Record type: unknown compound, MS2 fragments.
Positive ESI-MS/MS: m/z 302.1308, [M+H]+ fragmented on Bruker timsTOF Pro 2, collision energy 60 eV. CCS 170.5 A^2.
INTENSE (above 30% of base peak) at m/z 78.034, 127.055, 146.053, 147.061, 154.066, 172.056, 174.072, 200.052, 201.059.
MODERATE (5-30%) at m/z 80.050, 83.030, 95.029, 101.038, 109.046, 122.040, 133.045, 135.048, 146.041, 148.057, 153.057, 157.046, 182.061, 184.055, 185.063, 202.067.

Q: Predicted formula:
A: C16H16FN3O2
Q: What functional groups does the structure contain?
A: urea, benzene ring, pyridine, aryl fluoride
Q: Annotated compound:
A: 3-cyclopropyl-1-{[2-(3-fluorophenoxy)pyridin-3-yl]methyl}urea
Q: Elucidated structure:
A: O=C(NCc1cccnc1Oc1cccc(F)c1)NC1CC1
